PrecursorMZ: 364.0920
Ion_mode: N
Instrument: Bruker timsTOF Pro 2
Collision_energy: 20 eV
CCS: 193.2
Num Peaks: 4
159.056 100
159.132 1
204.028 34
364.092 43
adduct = [M-H]-
neutral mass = 365.0987
candidate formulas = C17H14F3N3O3 (+1.5 ppm), C13H18F6NO2P (+3.7 ppm), C18H21FNO2PS (-6.0 ppm); 115 CHNOPSFCl formulas within 10 ppm
formula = C17H14F3N3O3
groups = amide, benzene ring, imidazole, trifluoromethyl
smiles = CC(NC(=O)c1ccc(OC(F)(F)F)cc1)c1ccc2[nH]c(=O)[nH]c2c1
